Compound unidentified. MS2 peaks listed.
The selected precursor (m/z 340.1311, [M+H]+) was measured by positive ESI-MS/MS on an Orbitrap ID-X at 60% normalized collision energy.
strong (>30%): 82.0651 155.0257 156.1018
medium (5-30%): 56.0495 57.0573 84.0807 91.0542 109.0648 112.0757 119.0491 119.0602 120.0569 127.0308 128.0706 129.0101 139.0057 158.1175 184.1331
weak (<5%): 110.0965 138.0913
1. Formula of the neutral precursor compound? C17H22ClNO4
2. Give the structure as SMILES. CCOC(=O)C1CCN(C(=O)C(C)Oc2cccc(Cl)c2)CC1
